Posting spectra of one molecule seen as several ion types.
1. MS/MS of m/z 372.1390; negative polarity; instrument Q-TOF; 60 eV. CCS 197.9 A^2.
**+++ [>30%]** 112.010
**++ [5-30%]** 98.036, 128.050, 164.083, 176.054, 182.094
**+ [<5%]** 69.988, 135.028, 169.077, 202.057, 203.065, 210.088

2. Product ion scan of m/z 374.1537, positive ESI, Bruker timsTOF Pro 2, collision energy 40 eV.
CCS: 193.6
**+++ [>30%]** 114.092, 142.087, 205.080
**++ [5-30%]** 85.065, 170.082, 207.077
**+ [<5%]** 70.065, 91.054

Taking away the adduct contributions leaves 373.1463 from 372.1390 as [M-H]-, 373.1464 from 374.1537 as [M+H]+.
Question: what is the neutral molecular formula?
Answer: C19H23N3O3S
Question: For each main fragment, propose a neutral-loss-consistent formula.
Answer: from the [M+H]+ precursor, 205.080 C11H13N2S+, 170.082 C8H12NO3+, 142.087 C7H12NO2+, 114.092 C6H12NO+, 85.065 C5H9O+
Question: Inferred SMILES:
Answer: Cc1nc(NC(=O)CN2CCCCC(O)C2=O)sc1Cc1ccccc1
